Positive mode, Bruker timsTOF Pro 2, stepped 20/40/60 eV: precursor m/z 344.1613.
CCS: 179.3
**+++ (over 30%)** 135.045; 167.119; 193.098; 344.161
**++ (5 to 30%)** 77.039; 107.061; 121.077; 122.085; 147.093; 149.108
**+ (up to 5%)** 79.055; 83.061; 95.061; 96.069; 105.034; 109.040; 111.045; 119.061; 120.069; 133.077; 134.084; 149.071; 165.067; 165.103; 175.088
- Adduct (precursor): [M+H]+
- Neutral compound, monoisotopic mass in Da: 343.1532
- What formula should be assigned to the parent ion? C18H22N3O4+
- Dominant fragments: 193.098 C10H13N2O2+; 167.119 C9H15N2O+; 149.108 C9H13N2+; 135.045 C8H7O2+; 121.077 C7H9N2+
- Annotation, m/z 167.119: C9H15N2O+
- Product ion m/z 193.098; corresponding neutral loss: C8H9NO2
- Characteristic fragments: 135.045 = methylenedioxybenzyl or methoxybenzoyl; 77.039 = phenyl
- Formula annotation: C18H21N3O4
- Anyone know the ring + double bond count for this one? 10
- Anyone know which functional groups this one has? amide, benzene ring, imidazole
- Identify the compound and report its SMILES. Cn1ccnc1C1OCCCC1C(=O)NCc1ccc2c(c1)OCO2
